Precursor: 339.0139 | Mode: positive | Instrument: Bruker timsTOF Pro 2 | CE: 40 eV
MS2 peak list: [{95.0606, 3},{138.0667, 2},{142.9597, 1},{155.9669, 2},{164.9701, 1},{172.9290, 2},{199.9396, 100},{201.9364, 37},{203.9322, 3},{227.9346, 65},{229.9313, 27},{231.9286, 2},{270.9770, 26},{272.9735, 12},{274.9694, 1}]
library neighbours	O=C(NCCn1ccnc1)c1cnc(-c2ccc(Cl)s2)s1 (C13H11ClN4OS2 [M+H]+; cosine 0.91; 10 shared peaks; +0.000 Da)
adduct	[M+H]+
candidate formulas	C13H11ClN4OS2 (+1.0 ppm), C14H7FO9 (-2.3 ppm), C10H18Cl2FO3PS (-2.7 ppm), C10H11O11P (+8.1 ppm); 124 CHNOPSFCl formulas within 10 ppm
formula	C13H11ClN4OS2
precursor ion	C13H12ClN4OS2+
rdbe	10
smiles	n1cc(C(=O)NCCn2cccn2)sc1-c1ccc(Cl)s1
